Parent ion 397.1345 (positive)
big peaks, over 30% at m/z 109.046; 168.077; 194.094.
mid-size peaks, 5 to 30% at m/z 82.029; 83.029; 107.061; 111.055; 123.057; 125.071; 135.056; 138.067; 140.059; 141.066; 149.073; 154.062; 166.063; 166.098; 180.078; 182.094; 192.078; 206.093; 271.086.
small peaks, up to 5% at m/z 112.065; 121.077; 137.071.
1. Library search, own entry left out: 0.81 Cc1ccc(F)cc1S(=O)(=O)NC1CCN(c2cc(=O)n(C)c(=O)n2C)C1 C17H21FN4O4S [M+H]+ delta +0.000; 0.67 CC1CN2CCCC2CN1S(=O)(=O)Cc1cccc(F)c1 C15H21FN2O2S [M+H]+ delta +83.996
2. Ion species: [M+H]+
3. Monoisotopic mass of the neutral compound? 396.1268
4. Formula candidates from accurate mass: C17H21FN4O4S (+1.2 ppm), C12H16N10O6 (+4.5 ppm), C19H24O7S (+7.4 ppm); 166 CHNOPSFCl formulas within 10 ppm
5. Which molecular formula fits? C17H21FN4O4S
6. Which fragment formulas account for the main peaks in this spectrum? 206.093 C10H12N3O2+, 168.077 C7H10N3O2+, 109.046 C7H6F+
7. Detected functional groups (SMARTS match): sulfonamide; benzene ring; pyrrolidine; pyrimidine; aryl fluoride
8. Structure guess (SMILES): Cn1c(N2CCC(NS(=O)(=O)Cc3ccccc3F)C2)cc(=O)n(C)c1=O
9. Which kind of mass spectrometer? Bruker timsTOF Pro 2
10. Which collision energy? 60 eV
11. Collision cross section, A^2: 184.5
